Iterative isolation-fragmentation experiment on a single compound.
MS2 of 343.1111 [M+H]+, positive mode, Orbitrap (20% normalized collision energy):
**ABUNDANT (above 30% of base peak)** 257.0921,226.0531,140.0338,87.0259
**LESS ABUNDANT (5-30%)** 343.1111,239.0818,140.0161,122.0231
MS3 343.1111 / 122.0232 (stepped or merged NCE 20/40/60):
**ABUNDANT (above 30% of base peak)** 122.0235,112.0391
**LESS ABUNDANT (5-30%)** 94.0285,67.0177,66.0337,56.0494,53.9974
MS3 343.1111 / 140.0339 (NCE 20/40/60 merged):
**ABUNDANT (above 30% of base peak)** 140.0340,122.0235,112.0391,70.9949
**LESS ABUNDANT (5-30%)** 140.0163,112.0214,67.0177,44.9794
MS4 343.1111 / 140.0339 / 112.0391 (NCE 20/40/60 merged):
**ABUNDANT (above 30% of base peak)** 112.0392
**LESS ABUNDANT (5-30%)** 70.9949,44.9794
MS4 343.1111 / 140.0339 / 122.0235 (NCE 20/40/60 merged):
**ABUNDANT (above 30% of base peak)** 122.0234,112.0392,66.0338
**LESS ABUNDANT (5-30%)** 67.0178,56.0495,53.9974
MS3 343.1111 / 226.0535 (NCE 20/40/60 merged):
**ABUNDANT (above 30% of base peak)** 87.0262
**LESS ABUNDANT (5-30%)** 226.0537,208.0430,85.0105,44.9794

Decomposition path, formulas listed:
C18H19N2O3S+, minus C12H15NOS gives C6H4NO2+
What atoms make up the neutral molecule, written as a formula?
C18H18N2O3S
Suggested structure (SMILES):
c1(NC(=O)c2cccnc2OC2CCSC2)cccc(C(C)=O)c1
